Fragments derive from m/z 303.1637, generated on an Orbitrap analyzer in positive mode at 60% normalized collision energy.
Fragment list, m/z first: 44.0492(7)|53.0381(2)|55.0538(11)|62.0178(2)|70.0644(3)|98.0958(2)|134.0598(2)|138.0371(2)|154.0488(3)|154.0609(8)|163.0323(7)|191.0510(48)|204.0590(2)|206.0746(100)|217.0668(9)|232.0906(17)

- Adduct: [M+H]+
- Predicted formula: C16H22N4S
- What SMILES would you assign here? c1c(CC)sc2ncnc(N3CCN(C4CCC4)CC3)c12
- Can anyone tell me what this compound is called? 1-cyclobutyl-4-{6-ethylthieno[2,3-d]pyrimidin-4-yl}piperazine
